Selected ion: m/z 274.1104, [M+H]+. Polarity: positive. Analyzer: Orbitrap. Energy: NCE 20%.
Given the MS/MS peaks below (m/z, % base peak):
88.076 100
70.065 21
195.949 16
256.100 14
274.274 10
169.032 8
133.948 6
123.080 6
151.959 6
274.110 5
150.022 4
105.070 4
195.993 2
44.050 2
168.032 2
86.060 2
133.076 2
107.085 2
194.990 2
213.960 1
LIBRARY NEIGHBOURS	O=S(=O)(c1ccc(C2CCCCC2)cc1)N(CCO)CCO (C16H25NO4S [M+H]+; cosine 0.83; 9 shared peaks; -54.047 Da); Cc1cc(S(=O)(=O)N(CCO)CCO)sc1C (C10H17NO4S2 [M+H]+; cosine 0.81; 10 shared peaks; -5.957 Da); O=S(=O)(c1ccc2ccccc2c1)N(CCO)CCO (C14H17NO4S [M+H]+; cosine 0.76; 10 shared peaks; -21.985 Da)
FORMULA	C12H19NO4S
SMILES	Cc1ccc(S(=O)(=O)N(CCO)CCO)c(C)c1
